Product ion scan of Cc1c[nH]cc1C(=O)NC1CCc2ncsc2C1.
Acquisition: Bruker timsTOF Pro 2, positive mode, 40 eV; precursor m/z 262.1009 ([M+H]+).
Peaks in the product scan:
138.0377/100 C7H8NS+
111.0268/44 C6H7S+
82.0651/22 C5H8N+
108.0449/21 C6H6NO+
77.0386/15
104.0501/10
